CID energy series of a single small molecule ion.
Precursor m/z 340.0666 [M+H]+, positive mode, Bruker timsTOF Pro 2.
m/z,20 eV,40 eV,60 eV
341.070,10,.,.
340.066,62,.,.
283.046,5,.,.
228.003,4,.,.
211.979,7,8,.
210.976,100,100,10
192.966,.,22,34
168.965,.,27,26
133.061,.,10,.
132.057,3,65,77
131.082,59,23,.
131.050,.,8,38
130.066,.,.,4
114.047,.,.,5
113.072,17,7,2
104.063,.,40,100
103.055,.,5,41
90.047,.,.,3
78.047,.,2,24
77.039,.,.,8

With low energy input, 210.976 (C9H8BrO+) is the prominent product ion; with high energy input, 104.063 (C8H8+) is.
Q: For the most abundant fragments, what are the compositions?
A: 210.976 C9H8BrO+, 192.966 C9H6Br+, 168.965 C7H6Br+, 131.050 C9H7O+, 113.072 C5H9N2O+, 104.063 C8H8+, 103.055 C8H7+
Q: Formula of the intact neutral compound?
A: C14H18BrN3O2
Q: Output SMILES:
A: CCc1ccc(Br)cc1C(=O)N1CC(NC(=O)NC)C1
Q: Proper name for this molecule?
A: 1-[1-(5-bromo-2-ethylbenzoyl)azetidin-3-yl]-3-methylurea
